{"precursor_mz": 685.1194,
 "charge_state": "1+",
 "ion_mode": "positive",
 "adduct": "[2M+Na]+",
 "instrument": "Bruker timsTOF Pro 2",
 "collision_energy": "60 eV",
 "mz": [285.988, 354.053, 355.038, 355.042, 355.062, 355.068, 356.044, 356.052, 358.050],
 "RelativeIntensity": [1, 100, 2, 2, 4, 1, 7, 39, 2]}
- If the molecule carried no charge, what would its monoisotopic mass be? 331.0645
- What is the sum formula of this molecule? C14H18ClNO4S
- Which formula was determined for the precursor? C28H36Cl2N2NaO8S2+
- rdbe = 6
